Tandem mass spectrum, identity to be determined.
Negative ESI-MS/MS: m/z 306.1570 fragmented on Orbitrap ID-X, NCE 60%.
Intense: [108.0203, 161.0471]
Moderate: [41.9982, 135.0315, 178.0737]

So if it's [M-H]-, the molecule itself is 306.1570 + 1.0073 = 307.1643 Da.
Tolerance 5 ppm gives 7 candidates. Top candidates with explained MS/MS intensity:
C14H21N5O3 -0.5 ppm, 100%
C14H29NO2S2 +1.0 ppm, 54%
C9H22ClN9O +2.3 ppm, 3%
C13H25NO7 +3.8 ppm, 3%
C11H22FN5O4 -4.3 ppm, 3%
Record: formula C14H21N5O3; mass accuracy -0.5 ppm; RDBE 7; chosen by fragment support.
MS2 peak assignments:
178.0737 C7H8N5O-, loss of C7H12O2
161.0471 C7H5N4O-, loss of C7H15NO2
135.0315 C5H3N4O-, loss of C9H17NO2
41.9982 CNO-, loss of C13H20N4O2; cyanate
Suggested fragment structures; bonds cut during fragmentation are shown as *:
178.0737 *NC(C)c1nnc2c(=O)[nH]ccn12
161.0471 *C(C)c1nnc2c(=O)[nH]ccn12
135.0315 *c1nnc2c(=O)[nH]ccn12
The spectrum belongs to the C14H21N5O3 compound CC(C)CC(C)OC(=O)NC(C)c1nnc2c(=O)[nH]ccn12.
